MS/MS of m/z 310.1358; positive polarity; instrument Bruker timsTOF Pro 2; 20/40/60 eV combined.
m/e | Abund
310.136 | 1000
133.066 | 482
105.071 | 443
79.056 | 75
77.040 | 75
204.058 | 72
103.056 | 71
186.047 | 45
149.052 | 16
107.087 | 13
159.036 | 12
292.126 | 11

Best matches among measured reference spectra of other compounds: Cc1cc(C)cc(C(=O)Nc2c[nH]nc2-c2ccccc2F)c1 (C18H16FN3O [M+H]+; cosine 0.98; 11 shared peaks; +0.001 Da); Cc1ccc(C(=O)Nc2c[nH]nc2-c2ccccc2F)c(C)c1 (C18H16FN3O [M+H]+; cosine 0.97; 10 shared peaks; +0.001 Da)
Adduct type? [M+H]+
Mass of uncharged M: 309.1277
Formula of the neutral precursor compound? C18H16FN3O
Peak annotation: 204.058 C10H7FN3O+, 186.047 C10H5FN3+, 133.066 C9H9O+
Precursor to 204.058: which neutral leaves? C8H10
Molecular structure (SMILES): c1cccc(-c2n[nH]cc2NC(=O)c2cccc(C)c2C)c1F
